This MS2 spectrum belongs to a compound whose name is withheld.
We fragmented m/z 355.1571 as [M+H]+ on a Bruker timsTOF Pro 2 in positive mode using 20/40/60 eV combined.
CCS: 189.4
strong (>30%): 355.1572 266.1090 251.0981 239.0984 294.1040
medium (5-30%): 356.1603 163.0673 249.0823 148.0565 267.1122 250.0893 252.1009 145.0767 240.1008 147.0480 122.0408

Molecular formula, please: C19H19FN4O2. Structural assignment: CCONC(=O)NCc1cn(-c2ccccc2)nc1-c1ccc(F)cc1.
